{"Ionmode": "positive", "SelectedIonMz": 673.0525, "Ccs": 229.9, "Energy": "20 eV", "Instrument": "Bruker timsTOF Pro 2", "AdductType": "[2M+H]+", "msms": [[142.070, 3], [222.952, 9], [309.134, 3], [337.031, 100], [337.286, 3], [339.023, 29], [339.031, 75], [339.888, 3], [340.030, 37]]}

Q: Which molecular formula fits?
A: C13H13BrN4O2
Q: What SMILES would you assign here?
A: CNC(=O)C1CN(C(=O)c2cnn3cccc(Br)c23)C1
